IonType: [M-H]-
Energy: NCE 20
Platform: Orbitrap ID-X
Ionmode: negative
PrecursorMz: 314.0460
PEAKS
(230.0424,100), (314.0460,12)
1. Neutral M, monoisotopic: 315.0541
2. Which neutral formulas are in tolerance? C14H12F3NO2S (-2.6 ppm), C16H10FNO5 (-3.3 ppm), C14H9F4NO3 (+4.5 ppm); 31 CHNOPSFCl formulas within 5 ppm
3. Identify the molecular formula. C14H12F3NO2S
4. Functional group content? amide; alcohol; benzene ring; thiophene; trifluoromethyl
5. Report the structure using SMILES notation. O=C(NCC(O)c1cccs1)c1cccc(C(F)(F)F)c1
